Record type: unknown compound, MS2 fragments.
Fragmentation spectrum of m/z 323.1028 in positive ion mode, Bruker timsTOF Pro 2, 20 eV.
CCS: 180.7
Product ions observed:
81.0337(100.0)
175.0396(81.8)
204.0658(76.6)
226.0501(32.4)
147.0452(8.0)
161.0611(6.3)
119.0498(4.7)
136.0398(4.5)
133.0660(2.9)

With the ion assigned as [M+H]+, the free molecule has mass 323.1028 - 1.0073 = 322.0955.
Candidate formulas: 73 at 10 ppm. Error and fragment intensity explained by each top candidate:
C18H14N2O4 +0.5 ppm, 100%
C11H14N8O2S -1.6 ppm, 100%
C13H15ClN6O2 +3.2 ppm, 100%
C12H15N6O3P +3.7 ppm, 100%
C13H14F4N2O3 +4.6 ppm, 100%
Fragment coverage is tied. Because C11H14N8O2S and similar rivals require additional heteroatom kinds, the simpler C18H14N2O4 is chosen (+0.5 ppm; RDBE 13).
Key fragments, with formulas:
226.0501 C13H8NO3+, loss of C5H7NO
204.0658 C11H10NO3+, loss of C7H5NO
175.0396 C10H7O3+, loss of C8H8N2O
136.0398 C7H6NO2+, loss of C11H9NO2
81.0337 C5H5O+, loss of C13H10N2O3
Bond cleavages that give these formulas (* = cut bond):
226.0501 *C(=O)c1occc1COc1cccc(C#N)c1
204.0658 *Cc1ccoc1C(=O)NCc1ccco1
136.0398 *CNC(=O)c1occc1C*
81.0337 *Cc1ccco1
The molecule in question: 3-[(3-cyanophenoxy)methyl]-N-[(furan-2-yl)methyl]furan-2-carboxamide (C18H14N2O4), SMILES N#Cc1cccc(OCc2ccoc2C(=O)NCc2ccco2)c1.
